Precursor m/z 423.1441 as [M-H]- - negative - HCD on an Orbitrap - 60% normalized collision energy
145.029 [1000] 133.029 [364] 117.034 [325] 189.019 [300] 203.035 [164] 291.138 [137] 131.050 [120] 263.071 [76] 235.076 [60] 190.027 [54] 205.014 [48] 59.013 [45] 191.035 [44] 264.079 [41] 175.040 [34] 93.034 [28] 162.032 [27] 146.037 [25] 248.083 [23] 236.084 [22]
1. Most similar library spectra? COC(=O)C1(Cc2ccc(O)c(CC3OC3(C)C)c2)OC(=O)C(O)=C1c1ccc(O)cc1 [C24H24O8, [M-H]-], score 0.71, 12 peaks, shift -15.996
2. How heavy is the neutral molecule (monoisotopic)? 424.1522
3. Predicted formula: C24H24O7
4. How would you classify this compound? Fatty Acyls / Fatty acid esters
5. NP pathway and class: Shikimates and Phenylpropanoids > Lignans > Neolignans
6. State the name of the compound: butyrolactone i
7. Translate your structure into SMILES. COC(=O)C1(Cc2ccc(O)c(CC=C(C)C)c2)OC(=O)C(O)=C1c1ccc(O)cc1
8. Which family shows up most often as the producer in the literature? Trichocomaceae
